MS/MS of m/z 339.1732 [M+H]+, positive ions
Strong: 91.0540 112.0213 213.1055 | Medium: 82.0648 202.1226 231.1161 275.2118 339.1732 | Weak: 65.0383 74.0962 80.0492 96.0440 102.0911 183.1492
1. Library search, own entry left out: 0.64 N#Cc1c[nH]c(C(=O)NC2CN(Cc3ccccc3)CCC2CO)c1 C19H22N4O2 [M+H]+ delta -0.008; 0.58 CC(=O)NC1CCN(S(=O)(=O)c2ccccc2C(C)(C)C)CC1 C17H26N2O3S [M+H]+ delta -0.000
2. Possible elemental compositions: C20H22F4 (+0.5 ppm), C12H27ClN6OS (+1.1 ppm), C17H26N2O3S (-1.4 ppm), C17H24ClFN4 (-4.2 ppm); 21 CHNOPSFCl formulas within 5 ppm
3. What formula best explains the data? C17H26N2O3S
4. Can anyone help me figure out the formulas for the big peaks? 231.1161 C10H19N2O2S+, 213.1055 C10H17N2OS+, 183.1492 C10H19N2O+, 112.0213 C5H6NS+, 91.0540 C7H7+, 82.0648 C5H8N+, 74.0962 C4H12N+
5. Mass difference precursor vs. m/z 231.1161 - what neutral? C7H8O
6. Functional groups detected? amide; sulfonamide; benzene ring; piperidine
7. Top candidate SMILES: CCN(CC)C(=O)C1CCN(S(=O)(=O)Cc2ccccc2)CC1
8. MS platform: Orbitrap ID-X
9. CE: merged NCE 15/20/30/60
